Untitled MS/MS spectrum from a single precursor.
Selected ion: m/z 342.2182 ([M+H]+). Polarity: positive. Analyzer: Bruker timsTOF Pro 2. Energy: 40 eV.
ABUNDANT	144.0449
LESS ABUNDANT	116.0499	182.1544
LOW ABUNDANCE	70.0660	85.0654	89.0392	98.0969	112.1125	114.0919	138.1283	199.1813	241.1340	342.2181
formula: C20H27N3O2
smiles: CC1CN(CC2CCCO2)CCC1NC(=O)c1ccc2cc[nH]c2c1
